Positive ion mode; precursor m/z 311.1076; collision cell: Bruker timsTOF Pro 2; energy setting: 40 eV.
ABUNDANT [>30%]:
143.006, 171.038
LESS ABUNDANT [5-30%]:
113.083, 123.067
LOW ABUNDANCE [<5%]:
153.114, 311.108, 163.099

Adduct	[M+H]+
Formula	C14H16ClFN4O
Rdbe	8
Smiles	Cc1nc(NC(=O)C(C)(C)c2ccc(Cl)cc2F)nn1C
